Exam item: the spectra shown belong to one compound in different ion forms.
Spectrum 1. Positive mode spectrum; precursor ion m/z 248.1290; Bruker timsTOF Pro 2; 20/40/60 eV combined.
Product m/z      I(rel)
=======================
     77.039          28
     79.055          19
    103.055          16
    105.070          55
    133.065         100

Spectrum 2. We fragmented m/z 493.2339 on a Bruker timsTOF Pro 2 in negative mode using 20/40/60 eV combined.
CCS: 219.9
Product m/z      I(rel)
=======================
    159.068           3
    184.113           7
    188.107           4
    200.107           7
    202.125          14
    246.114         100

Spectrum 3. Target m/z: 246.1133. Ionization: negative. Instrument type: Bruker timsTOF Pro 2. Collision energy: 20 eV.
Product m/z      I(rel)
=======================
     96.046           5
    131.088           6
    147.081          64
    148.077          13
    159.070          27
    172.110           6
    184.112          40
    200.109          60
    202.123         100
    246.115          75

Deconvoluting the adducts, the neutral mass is 247.1217 from 248.1290 as [M+H]+, 247.1206 from 493.2339 as [2M-H]-, 247.1206 from 246.1133 as [M-H]-.
FORMULA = C14H17NO3
FRAGMENTS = from the [M+H]+ precursor, 133.065 C9H9O+, 105.070 C8H9+, 103.055 C8H7+, 77.039 C6H5+
SMILES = C=CCN(CC(=O)O)C(=O)c1cc(C)cc(C)c1
